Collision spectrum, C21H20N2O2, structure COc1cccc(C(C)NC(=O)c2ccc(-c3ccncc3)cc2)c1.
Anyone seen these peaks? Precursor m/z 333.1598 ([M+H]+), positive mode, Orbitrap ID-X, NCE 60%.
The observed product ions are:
	154.0654   27 = C11H8N+
	155.0731   317 = C11H9N+
	156.0809   106 = C11H10N+
	181.0764   111 = C12H9N2+
	187.0632   52
	199.0870   999 = C12H11N2O+
	219.1051   22 = C16H13N+
	232.1129   135
	247.1001   36
	247.1360   33
	275.1291   38
